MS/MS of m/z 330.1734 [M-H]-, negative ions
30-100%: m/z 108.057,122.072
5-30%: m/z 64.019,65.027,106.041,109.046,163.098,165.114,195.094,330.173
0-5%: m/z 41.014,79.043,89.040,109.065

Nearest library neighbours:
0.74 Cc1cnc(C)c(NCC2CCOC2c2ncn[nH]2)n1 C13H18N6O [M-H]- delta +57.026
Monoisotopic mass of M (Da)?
331.1808
Empirical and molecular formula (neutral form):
C17H22FN5O
Label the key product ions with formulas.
195.094 C10H12FN2O-; 165.114 C8H13N4-; 163.098 C8H11N4-; 122.072 C6H8N3-; 109.046 C7H6F-; 108.057 C5H6N3-; 106.041 C5H4N3-; 64.019 C4H2N-
Rings/DBs:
9
Structure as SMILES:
Cc1nc(C2CCN(CC(=O)NCc3ccc(C)c(F)c3)C2)n[nH]1
Instrument:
Orbitrap ID-X, MSn scans merged into one pseudo-MS2
Which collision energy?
stepped or merged NCE 20/40/45/60
